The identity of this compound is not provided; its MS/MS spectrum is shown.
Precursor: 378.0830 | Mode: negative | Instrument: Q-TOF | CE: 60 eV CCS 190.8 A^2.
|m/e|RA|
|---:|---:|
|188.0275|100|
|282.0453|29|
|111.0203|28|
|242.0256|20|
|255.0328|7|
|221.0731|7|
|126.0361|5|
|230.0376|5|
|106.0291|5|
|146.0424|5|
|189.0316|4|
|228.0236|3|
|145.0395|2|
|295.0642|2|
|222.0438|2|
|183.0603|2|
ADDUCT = [M-H]-
NEUTRAL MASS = 379.0899
PRECURSOR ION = C18H15ClF2N3O2-
FRAGMENTS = 255.0328 C14H8ClN2O-, 188.0275 C11H7ClN-, 126.0361 C6H5FNO-, 111.0203 C4H3N2O2-, 106.0291 C6H4NO-
FORMULA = C18H16ClF2N3O2
RDBE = 11
GROUPS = amide; benzene ring; pyridine; aryl chloride
SMILES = NC(=O)C1(NC(=O)c2cncc(-c3ccc(Cl)cc3)c2)CC(C(F)F)C1
